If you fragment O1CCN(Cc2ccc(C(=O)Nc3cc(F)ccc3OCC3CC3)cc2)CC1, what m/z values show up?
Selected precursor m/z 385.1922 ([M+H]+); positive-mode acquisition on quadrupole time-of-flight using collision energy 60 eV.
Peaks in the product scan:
(226.0670 100) | (90.0467 84) | (118.0419 56) | (225.0594 42) | (198.0718 23) | (89.0388 22) | (115.0544 14) | (186.0716 14) | (242.0626 13) | (128.0624 13) | (116.0621 12) | (129.0698 11) | (178.0657 10) | (170.0536 10) | (214.0665 10) | (151.0549 9) | (126.0356 9) | (117.0702 9) | (199.0560 9) | (171.0585 8)
Collision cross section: 207.1
